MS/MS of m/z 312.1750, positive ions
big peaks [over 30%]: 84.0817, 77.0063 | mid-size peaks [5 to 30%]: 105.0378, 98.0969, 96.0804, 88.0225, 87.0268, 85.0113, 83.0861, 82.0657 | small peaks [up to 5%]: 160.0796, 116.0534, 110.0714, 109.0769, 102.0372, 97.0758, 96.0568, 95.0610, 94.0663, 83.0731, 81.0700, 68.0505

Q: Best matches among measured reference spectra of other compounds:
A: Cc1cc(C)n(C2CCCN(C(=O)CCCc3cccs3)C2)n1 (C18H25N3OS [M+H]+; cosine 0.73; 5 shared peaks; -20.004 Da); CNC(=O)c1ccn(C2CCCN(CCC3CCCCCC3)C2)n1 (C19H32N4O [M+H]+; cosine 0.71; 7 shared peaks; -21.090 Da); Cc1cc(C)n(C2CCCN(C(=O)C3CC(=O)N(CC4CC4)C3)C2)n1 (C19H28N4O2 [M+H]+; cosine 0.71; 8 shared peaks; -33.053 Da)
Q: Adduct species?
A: [M+H]+
Q: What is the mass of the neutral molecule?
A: 311.1667
Q: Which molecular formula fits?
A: C15H25N3O2S
Q: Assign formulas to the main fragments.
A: 105.0378 C4H9OS+, 98.0969 C6H12N+, 87.0268 C4H7S+, 84.0817 C5H10N+, 77.0063 C2H5OS+
Q: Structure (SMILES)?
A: CC1(C)CN(Cc2noc(C3CCCCC3)n2)CCS1=O
Q: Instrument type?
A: Bruker timsTOF Pro 2
Q: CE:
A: 60 eV
Q: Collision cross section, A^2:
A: 172.3
